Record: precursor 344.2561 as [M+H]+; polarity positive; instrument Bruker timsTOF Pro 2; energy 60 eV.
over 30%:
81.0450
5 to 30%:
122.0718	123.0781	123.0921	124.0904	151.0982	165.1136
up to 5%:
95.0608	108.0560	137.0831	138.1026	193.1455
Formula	C18H29N7
Rdbe	8
Smiles	CCCn1cc(CN2CCCN(c3ccnc(N(C)C)n3)CC2)cn1
